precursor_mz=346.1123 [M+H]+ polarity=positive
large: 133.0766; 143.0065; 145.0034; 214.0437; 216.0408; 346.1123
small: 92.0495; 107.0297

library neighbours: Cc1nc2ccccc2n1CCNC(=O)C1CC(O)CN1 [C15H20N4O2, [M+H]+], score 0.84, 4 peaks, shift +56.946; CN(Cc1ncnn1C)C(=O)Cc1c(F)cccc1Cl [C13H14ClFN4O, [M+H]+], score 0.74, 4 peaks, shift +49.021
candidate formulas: C12H25Cl2N3O2S (+1.7 ppm), C18H17ClFN3O (+1.8 ppm), C10H16ClN9O3 (-4.2 ppm), C16H19N5S2 (-9.2 ppm); 71 CHNOPSFCl formulas within 10 ppm
formula: C18H17ClFN3O
smiles: Cc1nc2ccccc2n1CCNC(=O)Cc1c(F)cccc1Cl
instrument: Bruker timsTOF Pro 2
collision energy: 20/40/60 eV combined
ccs: 171.3
